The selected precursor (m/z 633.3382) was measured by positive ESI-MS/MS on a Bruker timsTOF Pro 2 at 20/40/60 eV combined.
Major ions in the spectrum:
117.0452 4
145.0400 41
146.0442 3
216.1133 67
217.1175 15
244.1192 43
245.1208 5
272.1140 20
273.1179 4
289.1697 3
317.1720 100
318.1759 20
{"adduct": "[2M+H]+", "formula": "C15H20N6O2", "precursor_ion": "C30H41N12O4+", "fragments": "317.1720 C15H21N6O2+; 244.1192 C12H14N5O+; 216.1133 C12H14N3O+", "smiles": "CCNC(=O)C(NC(=O)c1cncc(-n2ccnn2)c1)C(C)C"}
